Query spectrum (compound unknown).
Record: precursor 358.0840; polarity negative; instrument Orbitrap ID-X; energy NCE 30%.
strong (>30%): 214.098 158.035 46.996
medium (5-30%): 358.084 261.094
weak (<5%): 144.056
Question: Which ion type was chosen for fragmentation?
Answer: [M-H]-
Question: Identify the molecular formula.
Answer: C15H16F3N3O2S
Question: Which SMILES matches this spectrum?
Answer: CSCC(C)(C)C(=O)Nc1ccc(-c2noc(C(F)(F)F)n2)cc1
